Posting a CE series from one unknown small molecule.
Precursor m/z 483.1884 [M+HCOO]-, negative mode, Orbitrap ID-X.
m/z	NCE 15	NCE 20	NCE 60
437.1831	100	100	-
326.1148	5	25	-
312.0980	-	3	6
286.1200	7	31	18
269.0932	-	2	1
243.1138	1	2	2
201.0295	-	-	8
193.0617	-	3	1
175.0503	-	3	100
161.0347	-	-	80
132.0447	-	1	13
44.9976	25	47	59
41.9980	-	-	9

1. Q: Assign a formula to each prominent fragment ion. 437.1831 C23H25N4O5-; 326.1148 C17H16N3O4-; 286.1200 C15H16N3O3-
2. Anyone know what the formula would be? C23H26N4O5
3. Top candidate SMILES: n1(CC(=O)NC2CCCC2)c(=O)n(CCC(=O)NCc2ccco2)c(=O)c2ccccc21
